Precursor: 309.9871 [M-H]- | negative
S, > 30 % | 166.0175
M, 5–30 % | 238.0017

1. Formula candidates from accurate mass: C11H6ClN3O6 (-0.4 ppm), C9H2FN5O7 (+1.8 ppm), C7H10ClF3NO5P (+2.1 ppm), C12H4ClF6N (+2.3 ppm); 33 CHNOPSFCl formulas within 5 ppm
2. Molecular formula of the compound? C11H6ClN3O6
3. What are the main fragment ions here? 238.0017 C9H5ClN3O3-; 166.0175 C7H5ClN3-
4. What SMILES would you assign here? N#Cc1cc(NC(=O)C(=O)O)c(Cl)c(NC(=O)C(=O)O)c1
5. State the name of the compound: Lodoxamide
6. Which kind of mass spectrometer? Orbitrap ID-X
7. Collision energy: 15% (normalized)
